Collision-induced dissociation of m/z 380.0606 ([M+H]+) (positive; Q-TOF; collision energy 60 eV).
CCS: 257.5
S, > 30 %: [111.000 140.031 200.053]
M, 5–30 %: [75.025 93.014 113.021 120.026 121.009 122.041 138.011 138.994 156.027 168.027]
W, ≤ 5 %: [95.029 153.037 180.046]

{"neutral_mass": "379.0535", "precursor_ion": "C17H13ClF2N3O3+", "fragments": "200.053 C9H8F2NO2+, 168.027 C8H4F2NO+, 140.031 C7H4F2N+, 121.009 C7H2FO+, 113.021 C6H3F2+", "formula": "C17H12ClF2N3O3", "rdbe": "12", "groups": "ester, methoxy, aniline nitrogen, benzene ring, aryl fluoride, aryl chloride", "smiles": "COC(=O)c1cc(NCc2noc(-c3cccc(Cl)c3)n2)c(F)cc1F"}
